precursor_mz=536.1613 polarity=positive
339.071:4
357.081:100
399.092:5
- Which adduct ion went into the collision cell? [M+NH4]+
- What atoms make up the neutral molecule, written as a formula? C21H26O15
- Peak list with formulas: 399.092 C17H19O11+, 357.081 C15H17O10+, 339.071 C15H15O9+
- Is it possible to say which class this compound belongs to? Coumarin glycosides
- Identify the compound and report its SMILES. O=c1ccc2c(O)c(C3OC(CO)C(O)C(O)C3O)c(O)c(OC3OC(CO)C(O)C(O)C3O)c2o1
- Which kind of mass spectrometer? Orbitrap ID-X
- Which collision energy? 20% (normalized)
